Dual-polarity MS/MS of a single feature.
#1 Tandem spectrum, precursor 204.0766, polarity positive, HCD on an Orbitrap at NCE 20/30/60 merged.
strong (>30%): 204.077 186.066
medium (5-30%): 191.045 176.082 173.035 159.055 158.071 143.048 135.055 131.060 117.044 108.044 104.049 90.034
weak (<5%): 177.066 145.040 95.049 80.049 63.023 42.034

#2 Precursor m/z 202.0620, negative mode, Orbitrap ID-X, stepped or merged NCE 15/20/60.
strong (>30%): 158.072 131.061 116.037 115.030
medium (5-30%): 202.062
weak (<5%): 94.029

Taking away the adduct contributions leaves 203.0693 from 204.0766 as [M+H]+, 203.0693 from 202.0620 as [M-H]-.
Candidate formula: C10H9N3O2. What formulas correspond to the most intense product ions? from the [M-H]- precursor, 158.072 C9H8N3-. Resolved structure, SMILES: Cn1cc(-c2ncccc2C(=O)O)cn1.
